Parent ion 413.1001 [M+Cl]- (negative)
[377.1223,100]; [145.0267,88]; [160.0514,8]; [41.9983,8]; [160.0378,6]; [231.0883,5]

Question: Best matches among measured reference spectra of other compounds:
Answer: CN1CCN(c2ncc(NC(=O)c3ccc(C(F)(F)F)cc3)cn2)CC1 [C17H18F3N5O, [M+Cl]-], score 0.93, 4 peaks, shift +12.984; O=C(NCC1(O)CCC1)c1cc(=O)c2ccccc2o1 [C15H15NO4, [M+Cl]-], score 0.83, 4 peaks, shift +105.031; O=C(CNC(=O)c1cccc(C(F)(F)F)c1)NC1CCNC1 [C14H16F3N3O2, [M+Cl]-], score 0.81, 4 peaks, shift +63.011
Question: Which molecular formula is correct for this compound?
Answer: C18H17F3N4O2
Question: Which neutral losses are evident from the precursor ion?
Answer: ClH (hydrogen chloride) to 377.1223
Question: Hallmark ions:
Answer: 41.9983 = cyanate
Question: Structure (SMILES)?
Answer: CCN1CCN(c2ccc(NC(=O)c3ccc(C(F)(F)F)cc3)cn2)C1=O
Question: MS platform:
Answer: Orbitrap ID-X, MSn scans merged into one pseudo-MS2
Question: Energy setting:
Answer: stepped or merged NCE 15/20/40/60
